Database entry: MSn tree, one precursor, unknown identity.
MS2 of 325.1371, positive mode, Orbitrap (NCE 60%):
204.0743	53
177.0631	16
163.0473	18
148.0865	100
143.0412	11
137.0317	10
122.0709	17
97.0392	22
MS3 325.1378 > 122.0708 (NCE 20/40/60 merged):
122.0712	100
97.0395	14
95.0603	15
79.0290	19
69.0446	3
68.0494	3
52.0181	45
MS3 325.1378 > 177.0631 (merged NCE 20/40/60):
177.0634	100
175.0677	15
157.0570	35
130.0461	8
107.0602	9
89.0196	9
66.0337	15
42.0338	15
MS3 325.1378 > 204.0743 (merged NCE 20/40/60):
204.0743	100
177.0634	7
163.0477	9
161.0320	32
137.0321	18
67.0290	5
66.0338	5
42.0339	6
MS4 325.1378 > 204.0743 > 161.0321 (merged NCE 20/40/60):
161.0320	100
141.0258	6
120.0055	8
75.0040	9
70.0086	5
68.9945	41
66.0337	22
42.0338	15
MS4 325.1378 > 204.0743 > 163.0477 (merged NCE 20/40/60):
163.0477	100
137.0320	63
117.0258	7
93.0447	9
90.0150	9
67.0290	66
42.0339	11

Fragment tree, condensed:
C14H16F3N6+ -(C8H8F3N3)-> C6H8N3+
C14H16F3N6+ -(C6H7N3)-> C8H9F3N3+ -(C2H5N)-> C6H4F3N2+
C14H16F3N6+ -(C6H7N3)-> C8H9F3N3+ -(C2H3N)-> C6H6F3N2+
- Identify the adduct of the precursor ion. [M+H]+
- Candidate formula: C14H15F3N6
- Structure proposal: C1CN(c2cc(C(F)(F)F)nc(C)n2)CCN1c1cnccn1
